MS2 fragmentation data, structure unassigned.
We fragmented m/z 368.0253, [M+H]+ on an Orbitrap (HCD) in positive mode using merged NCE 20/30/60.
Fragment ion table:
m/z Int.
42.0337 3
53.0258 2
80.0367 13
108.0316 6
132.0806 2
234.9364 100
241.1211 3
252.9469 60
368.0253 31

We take [M+H]+, so the intact neutral weighs 368.0253 - 1.0073 = 367.0180 Da.
The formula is C14H14IN3O (-0.4 ppm, RDBE 9).
Peak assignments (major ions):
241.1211 C14H15N3O+, loss of an iodine radical (I)
234.9364 C5H4IN2O+, loss of C9H11N
108.0316 C5H4N2O+, loss of C9H11IN
80.0367 C4H4N2+, loss of C10H11INO
What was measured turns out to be CC1Cc2ccccc2N1C(=O)c1nn(C)cc1I, i.e. C14H14IN3O.
